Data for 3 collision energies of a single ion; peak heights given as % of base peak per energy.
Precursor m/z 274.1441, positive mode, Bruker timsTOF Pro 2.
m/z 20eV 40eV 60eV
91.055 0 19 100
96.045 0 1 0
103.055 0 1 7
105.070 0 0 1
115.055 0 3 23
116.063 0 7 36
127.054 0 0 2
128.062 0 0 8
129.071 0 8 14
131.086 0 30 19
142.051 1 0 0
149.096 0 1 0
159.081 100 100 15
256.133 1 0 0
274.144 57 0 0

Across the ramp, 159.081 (C11H11O+) is the base peak at the low end and 91.055 (C7H7+) at the high end.
1. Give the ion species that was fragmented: [M+H]+
2. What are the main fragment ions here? 159.081 C11H11O+; 131.086 C10H11+; 129.071 C10H9+; 116.063 C9H8+; 115.055 C9H7+; 91.055 C7H7+
3. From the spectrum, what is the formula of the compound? C16H19NO3
4. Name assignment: 1-(5,6,7,8-tetrahydronaphthalene-2-carbonyl)pyrrolidine-3-carboxylic acid
5. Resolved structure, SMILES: O=C(O)C1CCN(C(=O)c2ccc3c(c2)CCCC3)C1
